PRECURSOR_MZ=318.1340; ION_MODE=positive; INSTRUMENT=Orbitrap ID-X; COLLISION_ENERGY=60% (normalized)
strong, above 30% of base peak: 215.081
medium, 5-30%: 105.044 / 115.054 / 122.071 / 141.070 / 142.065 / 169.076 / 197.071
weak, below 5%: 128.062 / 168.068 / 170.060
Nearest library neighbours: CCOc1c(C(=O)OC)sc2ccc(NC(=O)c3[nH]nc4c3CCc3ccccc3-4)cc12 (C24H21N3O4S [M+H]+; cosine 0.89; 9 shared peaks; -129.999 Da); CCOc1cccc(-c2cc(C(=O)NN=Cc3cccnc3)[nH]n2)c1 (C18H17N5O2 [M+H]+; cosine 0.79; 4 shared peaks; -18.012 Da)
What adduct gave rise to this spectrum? [M+H]+
How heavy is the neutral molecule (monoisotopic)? 317.1277
Which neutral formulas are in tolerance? C9H21ClFN5O4 (+0.4 ppm), C10H19N7O3S (-0.9 ppm), C13H15F4N5 (+1.2 ppm), C18H15N5O (-3.0 ppm); 20 CHNOPSFCl formulas within 5 ppm
Determine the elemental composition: C18H15N5O
Assign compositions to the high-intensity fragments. 197.071 C12H9N2O+; 169.076 C11H9N2+; 168.068 C11H8N2+; 122.071 C6H8N3+; 105.044 C6H5N2+
Rings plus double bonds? 14
SMILES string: O=C(NN=Cc1cccnc1)c1[nH]nc2c1CCc1ccccc1-2
Compound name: N'-(3-pyridinylmethylene)-4,5-dihydro-1H-benzo[g]indazole-3-carbohydrazide
